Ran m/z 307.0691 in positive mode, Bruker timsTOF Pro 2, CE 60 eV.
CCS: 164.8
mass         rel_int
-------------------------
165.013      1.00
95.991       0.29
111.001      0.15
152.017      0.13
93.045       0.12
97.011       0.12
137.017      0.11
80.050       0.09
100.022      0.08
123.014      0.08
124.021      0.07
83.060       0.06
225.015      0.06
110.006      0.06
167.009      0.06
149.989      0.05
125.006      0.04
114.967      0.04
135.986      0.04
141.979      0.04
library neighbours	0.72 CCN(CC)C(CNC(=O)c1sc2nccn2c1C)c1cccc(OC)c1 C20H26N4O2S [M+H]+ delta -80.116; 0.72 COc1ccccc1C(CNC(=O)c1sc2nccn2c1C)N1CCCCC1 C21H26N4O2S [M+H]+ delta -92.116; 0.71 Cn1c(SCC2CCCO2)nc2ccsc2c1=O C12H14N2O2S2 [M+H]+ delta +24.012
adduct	[M+H]+
neutral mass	306.0609
formula	C13H14N4OS2
precursor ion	C13H15N4OS2+
fragments	165.013 C7H5N2OS+, 137.017 C6H5N2S+, 123.014 C6H5NS+, 93.045 C5H5N2+, 80.050 C5H6N+
smiles	s1ccc2nc(SCCn3ccnc3C)n(C)c(=O)c12
